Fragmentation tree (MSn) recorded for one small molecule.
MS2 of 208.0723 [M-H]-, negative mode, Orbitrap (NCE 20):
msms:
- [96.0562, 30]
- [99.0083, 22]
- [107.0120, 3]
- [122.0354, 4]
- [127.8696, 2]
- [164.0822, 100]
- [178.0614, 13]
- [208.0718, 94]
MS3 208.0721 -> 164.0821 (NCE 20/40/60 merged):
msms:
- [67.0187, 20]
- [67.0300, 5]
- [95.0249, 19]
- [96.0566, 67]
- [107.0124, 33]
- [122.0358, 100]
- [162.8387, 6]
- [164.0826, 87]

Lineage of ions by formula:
C9H10N3O3- -(CO2)-> C8H10N3O-
Assigned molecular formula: C9H11N3O3
Identify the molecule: 1-(1-methyl-1H-pyrazol-4-yl)-5-oxopyrrolidine-3-carboxylic acid
Enter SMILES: O=C1CC(C(=O)O)CN1c1cnn(C)c1
